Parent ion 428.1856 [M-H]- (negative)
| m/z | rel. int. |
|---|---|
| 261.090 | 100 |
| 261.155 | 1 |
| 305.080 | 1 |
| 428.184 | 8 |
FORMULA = C22H28ClN5O2
RDBE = 11
SMILES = CC(=O)NC1CCCC(C(=O)Nc2cc(-c3cnn4c3CC(C)(C)C4)c(Cl)cn2)C1
INSTRUMENT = Orbitrap ID-X
COLLISION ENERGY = NCE 20%
